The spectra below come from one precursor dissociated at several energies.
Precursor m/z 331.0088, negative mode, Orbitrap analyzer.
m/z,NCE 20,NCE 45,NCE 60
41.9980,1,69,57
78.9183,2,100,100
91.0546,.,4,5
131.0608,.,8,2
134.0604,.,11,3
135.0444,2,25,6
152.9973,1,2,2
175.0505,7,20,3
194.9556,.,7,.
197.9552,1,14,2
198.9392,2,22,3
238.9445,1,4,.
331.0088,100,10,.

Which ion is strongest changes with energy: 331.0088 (C15H12BrN2O2-) at the low end, 78.9183 (Br-) at the high end.
1. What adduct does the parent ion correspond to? [M-H]-
2. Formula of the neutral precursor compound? C15H13BrN2O2
3. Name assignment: N'-(3-bromobenzoyl)-3-methylbenzohydrazide
4. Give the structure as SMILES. Cc1cccc(C(=O)NNC(=O)c2cccc(Br)c2)c1
